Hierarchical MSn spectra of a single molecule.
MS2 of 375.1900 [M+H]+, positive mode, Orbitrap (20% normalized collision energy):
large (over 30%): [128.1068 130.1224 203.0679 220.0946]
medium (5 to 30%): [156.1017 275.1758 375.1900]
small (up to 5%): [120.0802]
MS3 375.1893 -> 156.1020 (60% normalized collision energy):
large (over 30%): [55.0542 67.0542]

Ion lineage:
C18H26F3N2O3+ -(C10H12F3NO)-> C8H14NO2+
Formula	C18H25F3N2O3
Smiles	FC(F)(F)COCc1ccc(CNC(=O)NC(C)CC2CCOC2)cc1
